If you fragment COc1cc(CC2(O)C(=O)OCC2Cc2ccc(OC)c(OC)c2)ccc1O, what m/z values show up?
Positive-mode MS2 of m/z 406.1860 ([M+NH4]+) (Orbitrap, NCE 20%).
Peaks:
strong (>30%): 247.096 [C14H15O4+] 151.075 [C9H11O2+] 343.153 [C20H23O5+] 325.143 [C20H21O4+] 137.059 [C8H9O2+]
medium (5-30%): 371.148 [C21H23O6+] 203.106 [C13H15O2+] 189.091 [C12H13O2+]
